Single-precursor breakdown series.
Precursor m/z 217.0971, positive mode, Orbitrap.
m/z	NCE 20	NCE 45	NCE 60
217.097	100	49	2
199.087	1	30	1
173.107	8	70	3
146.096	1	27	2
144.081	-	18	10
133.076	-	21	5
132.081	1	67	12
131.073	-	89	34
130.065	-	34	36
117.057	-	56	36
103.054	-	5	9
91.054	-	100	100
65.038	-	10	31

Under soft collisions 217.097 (C12H13N2O2+) leads; under hard collisions 91.054 (C7H7+) leads.
{"adduct": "[M+H]+", "fragments": "199.087 C12H11N2O+, 173.107 C11H13N2+, 91.054 C7H7+", "formula": "C12H12N2O2", "smiles": "Cc1ccccc1-n1ncc(C(=O)O)c1C"}
